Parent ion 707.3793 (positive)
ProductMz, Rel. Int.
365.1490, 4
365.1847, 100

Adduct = [2M+Na]+
Formula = C20H26N2O3
Instrument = Bruker timsTOF Pro 2
Collision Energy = 60 eV
Ccs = 229.9
